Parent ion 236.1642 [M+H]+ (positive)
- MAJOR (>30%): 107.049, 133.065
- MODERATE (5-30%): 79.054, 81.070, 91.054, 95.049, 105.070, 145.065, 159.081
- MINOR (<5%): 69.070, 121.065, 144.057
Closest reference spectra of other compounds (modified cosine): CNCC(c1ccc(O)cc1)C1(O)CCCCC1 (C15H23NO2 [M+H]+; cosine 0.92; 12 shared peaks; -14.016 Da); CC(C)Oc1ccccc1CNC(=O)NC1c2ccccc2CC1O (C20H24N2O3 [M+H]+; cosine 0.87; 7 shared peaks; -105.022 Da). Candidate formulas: C14H21NO2 (-1.3 ppm), C9H22ClN5 (+2.3 ppm), C7H21N7S (-4.2 ppm). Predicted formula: C14H21NO2. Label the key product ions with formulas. 133.065 C9H9O+; 107.049 C7H7O+; 105.070 C8H9+. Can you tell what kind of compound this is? Organic oxygen compounds > Organooxygen compounds > Alcohols and polyols. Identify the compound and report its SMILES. NCC(c1ccc(O)cc1)C1(O)CCCCC1. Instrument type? Orbitrap ID-X. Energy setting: NCE 60.
